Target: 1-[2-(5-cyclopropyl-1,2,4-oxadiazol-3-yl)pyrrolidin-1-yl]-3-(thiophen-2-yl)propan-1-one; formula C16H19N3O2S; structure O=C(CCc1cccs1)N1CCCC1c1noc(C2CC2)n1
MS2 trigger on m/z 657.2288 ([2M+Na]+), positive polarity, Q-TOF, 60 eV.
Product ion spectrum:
peaks = [(70.0653,22,"C4H8N+"),(133.0387,2,"C7H5N2O+"),(230.0610,4,"C11H13NNaOS+"),(340.1089,100,"C16H19N3NaO2S+")]
